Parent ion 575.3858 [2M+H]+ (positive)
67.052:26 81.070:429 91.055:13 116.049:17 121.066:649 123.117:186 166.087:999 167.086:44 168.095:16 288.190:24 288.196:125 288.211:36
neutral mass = 287.1885
formula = C18H25NO2
smiles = COc1ccc(CC(=O)NC(C)C2CC3CCC2C3)cc1
instrument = Bruker timsTOF Pro 2
collision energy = 60 eV
ccs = 256.8
